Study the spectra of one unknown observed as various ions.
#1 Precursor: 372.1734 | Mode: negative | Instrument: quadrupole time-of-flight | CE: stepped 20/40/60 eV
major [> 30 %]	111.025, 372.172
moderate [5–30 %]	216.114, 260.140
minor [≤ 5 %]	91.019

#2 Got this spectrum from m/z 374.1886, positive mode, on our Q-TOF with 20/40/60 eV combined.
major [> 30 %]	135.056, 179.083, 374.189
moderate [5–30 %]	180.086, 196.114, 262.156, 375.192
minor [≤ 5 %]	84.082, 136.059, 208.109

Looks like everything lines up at 373.1807 from 372.1734 as [M-H]-; 373.1813 from 374.1886 as [M+H]+ neutral.
FORMULA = C20H24FN3O3
FRAGMENTS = from the [M-H]- precursor, 260.140 C14H18N3O2-, 216.114 C12H14N3O-, 111.025 C6H4FO-, 91.019 C6H3O-
SMILES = CC1Cc2c(C(=O)N3CCC(Oc4cccc(F)c4)CC3)n[nH]c2C(C)O1
